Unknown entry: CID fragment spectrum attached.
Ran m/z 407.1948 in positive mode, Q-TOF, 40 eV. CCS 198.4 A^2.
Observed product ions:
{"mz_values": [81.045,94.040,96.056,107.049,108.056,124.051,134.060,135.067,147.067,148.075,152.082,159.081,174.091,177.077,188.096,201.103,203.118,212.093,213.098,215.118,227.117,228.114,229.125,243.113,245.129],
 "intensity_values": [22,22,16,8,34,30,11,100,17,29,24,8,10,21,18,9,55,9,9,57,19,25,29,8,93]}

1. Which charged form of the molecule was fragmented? [M+H]+
2. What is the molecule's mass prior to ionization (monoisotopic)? 406.1866
3. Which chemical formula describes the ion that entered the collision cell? C20H23N8O2+
4. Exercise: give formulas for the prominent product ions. 245.129 C14H17N2O2+, 228.114 C13H14N3O+, 227.117 C14H15N2O+, 215.118 C13H15N2O+, 203.118 C12H15N2O+, 201.103 C12H13N2O+, 148.075 C9H10NO+, 134.060 C8H8NO+
5. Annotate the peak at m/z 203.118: C12H15N2O+
6. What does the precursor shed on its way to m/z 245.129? C6H6N6
7. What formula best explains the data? C20H22N8O2
8. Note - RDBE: 14
9. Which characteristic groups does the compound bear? methoxy; benzene ring; morpholine; pyrazole
10. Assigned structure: COc1cccc(-n2nc(C)c(C3COCCN3c3nccn4nnnc34)c2C)c1
